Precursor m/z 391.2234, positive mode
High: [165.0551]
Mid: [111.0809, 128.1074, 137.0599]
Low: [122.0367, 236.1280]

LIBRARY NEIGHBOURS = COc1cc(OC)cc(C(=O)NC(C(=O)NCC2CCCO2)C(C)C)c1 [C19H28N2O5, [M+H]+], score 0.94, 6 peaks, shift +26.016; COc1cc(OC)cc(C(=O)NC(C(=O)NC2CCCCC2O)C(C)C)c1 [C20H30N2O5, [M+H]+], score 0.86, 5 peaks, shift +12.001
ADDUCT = [M+H]+
CANDIDATE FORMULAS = C21H30N2O5 (+1.7 ppm), C18H34ClF3O3 (+3.2 ppm), C14H27FN8O4 (+5.6 ppm), C11H32Cl2N10O (+6.1 ppm), C15H28F2N8S (+9.1 ppm); 64 CHNOPSFCl formulas within 10 ppm
FORMULA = C21H30N2O5
FRAGMENTS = 165.0551 C9H9O3+, 137.0599 C8H9O2+, 128.1074 C7H14NO+
RDBE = 8
SMILES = COc1cc(OC)cc(C(=O)NC(C(=O)NC2CC3OCCCC23)C(C)C)c1
INSTRUMENT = Bruker timsTOF Pro 2
COLLISION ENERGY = 40 eV
CCS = 201.4
